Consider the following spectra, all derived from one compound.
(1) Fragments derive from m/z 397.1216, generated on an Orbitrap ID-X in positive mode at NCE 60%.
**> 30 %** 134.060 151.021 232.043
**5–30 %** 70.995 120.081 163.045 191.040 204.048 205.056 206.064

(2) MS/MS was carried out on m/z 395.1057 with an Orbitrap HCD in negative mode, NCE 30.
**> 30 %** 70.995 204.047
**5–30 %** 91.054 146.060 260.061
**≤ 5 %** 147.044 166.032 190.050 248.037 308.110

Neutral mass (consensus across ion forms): 396.1143 from 397.1216 as [M+H]+, 396.1130 from 395.1057 as [M-H]-
{"formula": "C21H20N2O4S", "fragments": "from the [M+H]+ precursor, 232.043 C12H10NO2S+; 206.064 C11H12NOS+; 204.048 C11H10NOS+; 191.040 C10H9NOS+; 134.060 C8H8NO+", "class": "Organic acids and derivatives > Carboxylic acids and derivatives > Amino acids, peptides, and analogues", "smiles": "O(C)c1cccc(-c2nc(C)c(C(=O)NC(Cc3ccccc3)C(=O)O)s2)c1", "name": "EiM08-12838"}
